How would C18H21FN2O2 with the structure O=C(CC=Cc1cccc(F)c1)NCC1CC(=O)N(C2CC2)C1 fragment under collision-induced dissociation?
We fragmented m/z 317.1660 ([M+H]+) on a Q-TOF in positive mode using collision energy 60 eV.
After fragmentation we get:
72.081  8, 98.060  8, 109.011  19, 109.045  63, 115.054  100, 133.045  58, 134.097  8, 135.061  50, 137.006  10, 152.017  17
Collision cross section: 173.3
